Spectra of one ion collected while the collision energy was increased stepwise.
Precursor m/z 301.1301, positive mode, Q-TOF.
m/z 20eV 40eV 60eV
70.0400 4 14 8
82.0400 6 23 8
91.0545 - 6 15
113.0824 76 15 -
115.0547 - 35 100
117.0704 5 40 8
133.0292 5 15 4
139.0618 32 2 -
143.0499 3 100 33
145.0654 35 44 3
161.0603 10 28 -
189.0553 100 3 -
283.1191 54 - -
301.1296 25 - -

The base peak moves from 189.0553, C11H9O3+, at the lowest energy to 115.0547, C9H7+, at the highest.
Adduct	[M+H]+
Formula	C15H16N4O3
Smiles	N(C)(Cc1nnc[nH]1)C(=O)C1(C)Cc2ccccc2C(=O)O1
Name	N,3-dimethyl-1-oxo-N-[(4H-1,2,4-triazol-3-yl)methyl]-3,4-dihydro-1H-2-benzopyran-3-carboxamide
